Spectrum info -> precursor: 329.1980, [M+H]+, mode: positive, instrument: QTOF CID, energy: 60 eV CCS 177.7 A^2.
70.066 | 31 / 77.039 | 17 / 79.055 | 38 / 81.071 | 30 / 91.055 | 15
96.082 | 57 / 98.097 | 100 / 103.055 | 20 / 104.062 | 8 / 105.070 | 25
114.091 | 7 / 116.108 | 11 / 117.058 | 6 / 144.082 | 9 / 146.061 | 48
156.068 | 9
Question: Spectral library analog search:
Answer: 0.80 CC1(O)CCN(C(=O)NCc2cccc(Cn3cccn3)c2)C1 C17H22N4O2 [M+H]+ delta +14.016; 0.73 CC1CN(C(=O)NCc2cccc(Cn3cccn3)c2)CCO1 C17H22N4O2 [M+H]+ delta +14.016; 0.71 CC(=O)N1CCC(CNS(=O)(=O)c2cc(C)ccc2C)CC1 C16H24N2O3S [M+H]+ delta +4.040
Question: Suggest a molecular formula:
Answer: C18H24N4O2
Question: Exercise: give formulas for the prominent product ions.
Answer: 146.061 C9H8NO+, 98.097 C6H12N+, 96.082 C6H10N+, 79.055 C6H7+, 70.066 C4H8N+
Question: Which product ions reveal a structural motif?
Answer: 91.055 = benzyl/tropylium, 77.039 = phenyl
Question: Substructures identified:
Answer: alcohol, urea, benzene ring, piperidine, pyrazole
Question: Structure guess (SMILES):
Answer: CC1CC(O)CCN1C(=O)NCc1cccc(Cn2cccn2)c1
